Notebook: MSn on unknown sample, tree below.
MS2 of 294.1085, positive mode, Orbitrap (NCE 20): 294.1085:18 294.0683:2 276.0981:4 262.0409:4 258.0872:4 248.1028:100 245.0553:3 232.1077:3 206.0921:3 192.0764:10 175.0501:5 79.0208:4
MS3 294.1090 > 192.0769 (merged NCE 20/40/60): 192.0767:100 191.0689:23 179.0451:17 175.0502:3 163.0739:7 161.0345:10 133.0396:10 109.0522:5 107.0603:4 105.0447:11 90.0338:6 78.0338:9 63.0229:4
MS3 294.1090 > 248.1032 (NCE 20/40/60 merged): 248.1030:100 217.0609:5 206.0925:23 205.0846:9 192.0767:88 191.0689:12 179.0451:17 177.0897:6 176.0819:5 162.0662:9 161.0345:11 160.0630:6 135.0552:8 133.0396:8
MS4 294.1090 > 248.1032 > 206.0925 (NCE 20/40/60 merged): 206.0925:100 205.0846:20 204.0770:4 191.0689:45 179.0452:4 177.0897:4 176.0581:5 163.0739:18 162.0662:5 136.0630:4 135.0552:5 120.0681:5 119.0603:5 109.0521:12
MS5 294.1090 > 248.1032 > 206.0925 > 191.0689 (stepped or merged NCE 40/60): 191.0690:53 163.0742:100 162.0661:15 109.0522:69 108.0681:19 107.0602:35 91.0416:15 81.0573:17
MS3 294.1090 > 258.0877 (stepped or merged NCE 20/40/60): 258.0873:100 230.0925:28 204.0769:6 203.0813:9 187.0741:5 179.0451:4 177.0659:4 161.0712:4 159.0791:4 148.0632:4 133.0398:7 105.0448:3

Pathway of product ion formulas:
C13H16N3O5+ -(C4H6O3)-> C9H10N3O2+
C13H16N3O5+ -(CH2O2)-> C12H14N3O3+ -(C2H2O)-> C10H12N3O2+ -(CH3)-> C9H9N3O2+
C13H16N3O5+ -(H4O2)-> C13H12N3O3+
{"adduct": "[M+H]+", "formula": "C13H15N3O5", "smiles": "Cc1cc(C(=O)NCC(C)(O)C(=O)O)c2c(C)noc2n1"}
